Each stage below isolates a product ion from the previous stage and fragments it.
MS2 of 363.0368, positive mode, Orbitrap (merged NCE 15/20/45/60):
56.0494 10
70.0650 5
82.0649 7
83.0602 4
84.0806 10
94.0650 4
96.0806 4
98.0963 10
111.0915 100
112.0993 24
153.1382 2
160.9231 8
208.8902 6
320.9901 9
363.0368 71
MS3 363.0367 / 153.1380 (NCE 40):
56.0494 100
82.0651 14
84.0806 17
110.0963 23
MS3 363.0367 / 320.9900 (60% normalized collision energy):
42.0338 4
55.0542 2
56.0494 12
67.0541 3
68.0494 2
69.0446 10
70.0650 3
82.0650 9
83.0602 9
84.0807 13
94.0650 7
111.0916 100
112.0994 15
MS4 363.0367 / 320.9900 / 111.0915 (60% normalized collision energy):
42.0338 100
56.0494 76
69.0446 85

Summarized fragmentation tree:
C13H20BrN2O3S+, minus C4H3BrO3S gives C9H17N2+
C13H20BrN2O3S+, minus C3H6 gives C10H14BrN2O3S+, minus C4H3BrO3S gives C6H11N2+
Adduct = [M+H]+
Formula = C13H19BrN2O3S
Smiles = CC1CC(N2CCCC2)CN1S(=O)(=O)c1occc1Br
